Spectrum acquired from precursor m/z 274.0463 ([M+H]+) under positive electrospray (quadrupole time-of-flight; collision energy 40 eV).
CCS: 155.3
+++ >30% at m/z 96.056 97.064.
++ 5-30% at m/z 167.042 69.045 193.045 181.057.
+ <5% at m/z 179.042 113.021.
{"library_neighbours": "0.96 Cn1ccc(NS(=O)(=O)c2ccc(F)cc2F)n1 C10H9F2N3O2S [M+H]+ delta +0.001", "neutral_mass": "273.0384", "formula": "C10H9F2N3O2S", "fragments": "96.056 C4H6N3+, 69.045 C3H5N2+", "smiles": "Cn1ccc(NS(=O)(=O)c2ccc(F)c(F)c2)n1"}
